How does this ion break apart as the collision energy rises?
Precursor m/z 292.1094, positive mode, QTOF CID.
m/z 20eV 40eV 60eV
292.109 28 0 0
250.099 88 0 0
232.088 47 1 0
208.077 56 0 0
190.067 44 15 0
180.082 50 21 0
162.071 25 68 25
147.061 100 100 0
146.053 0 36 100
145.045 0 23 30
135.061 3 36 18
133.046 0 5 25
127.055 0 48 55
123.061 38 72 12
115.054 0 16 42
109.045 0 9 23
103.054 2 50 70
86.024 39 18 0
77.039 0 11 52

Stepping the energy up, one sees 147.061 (C10H8F+) lose its lead to 146.053 (C10H7F+).
Question: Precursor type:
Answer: [M+H]+
Question: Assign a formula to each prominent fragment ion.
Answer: 250.099 C12H13FN3O2+, 232.088 C12H11FN3O+, 208.077 C11H11FNO2+, 190.067 C11H9FNO+, 180.082 C10H11FNO+, 162.071 C10H9FN+, 147.061 C10H8F+, 146.053 C10H7F+
Question: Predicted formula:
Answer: C14H14FN3O3
Question: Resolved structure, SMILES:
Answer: Cc1nc(C(=O)N2CC(O)CC2c2cccc(F)c2)no1
